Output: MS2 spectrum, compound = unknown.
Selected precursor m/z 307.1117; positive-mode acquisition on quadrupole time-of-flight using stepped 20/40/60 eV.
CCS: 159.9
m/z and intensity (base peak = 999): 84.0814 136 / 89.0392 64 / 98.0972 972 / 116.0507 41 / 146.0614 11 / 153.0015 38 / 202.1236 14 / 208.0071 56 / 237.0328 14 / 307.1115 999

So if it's [M+H]+, the molecule itself is 307.1117 - 1.0073 = 306.1044 Da.
Elemental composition C15H18N2O3S (+2.0 ppm, RDBE 8), picked from 52 formulas within 10 ppm.
Observed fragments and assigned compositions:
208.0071 C9H6NO3S+, loss of C6H13N
153.0015 C7H5O2S+, loss of C8H14N2O
116.0507 C8H6N+, loss of C7H13NO3S
98.0972 C6H12N+, loss of C9H7NO3S
84.0814 C5H10N+, loss of C10H9NO3S; tetrahydropyridinium (piperidine type)
Substructure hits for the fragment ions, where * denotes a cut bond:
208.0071 *S(=O)(=O)c1ccccc1-c1ccno1
98.0972 *N1CCC(C)CC1
84.0814 *C1CCN(*)CC1
So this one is 4-methyl-1-[2-(1,2-oxazol-5-yl)benzenesulfonyl]piperidine, C15H18N2O3S, with SMILES CC1CCN(S(=O)(=O)c2ccccc2-c2ccno2)CC1.
